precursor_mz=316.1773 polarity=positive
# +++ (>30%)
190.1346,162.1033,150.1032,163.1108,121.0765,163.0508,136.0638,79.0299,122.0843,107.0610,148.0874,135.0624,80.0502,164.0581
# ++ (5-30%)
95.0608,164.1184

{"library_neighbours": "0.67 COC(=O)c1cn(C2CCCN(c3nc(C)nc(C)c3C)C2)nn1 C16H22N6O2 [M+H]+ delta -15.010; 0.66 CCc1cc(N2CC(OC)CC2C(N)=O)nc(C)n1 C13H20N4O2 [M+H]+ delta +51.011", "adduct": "[M+H]+", "formula": "C16H21N5O2", "rdbe": "9", "smiles": "COc1cnc(C2CCCN2c2ccnc(C(C)C)n2)[nH]c1=O", "instrument": "Bruker timsTOF Pro 2", "collision_energy": "60 eV", "ccs": "173.8"}
